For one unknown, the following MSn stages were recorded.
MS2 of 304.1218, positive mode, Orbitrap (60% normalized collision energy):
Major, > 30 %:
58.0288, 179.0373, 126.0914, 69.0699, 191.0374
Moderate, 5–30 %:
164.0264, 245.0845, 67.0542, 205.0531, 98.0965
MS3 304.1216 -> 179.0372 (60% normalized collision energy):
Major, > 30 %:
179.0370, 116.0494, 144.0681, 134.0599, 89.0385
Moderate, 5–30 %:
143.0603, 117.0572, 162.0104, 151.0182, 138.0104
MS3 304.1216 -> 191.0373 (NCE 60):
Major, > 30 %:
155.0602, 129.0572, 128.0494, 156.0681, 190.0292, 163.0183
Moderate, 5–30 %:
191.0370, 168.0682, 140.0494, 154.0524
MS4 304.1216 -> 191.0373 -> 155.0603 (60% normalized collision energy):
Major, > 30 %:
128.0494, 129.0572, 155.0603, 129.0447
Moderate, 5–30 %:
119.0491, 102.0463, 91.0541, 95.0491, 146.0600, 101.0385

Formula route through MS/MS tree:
C16H19ClN3O+ -(C7H11NO)-> C9H8ClN2+
C16H19ClN3O+ -(C6H11NO)-> C10H8ClN2+ -(ClH)-> C10H7N2+
- Adduct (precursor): [M+H]+
- Neutral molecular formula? C16H18ClN3O
- Annotated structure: CNC(=O)C1CCN(c2ccnc3c(Cl)cccc23)CC1
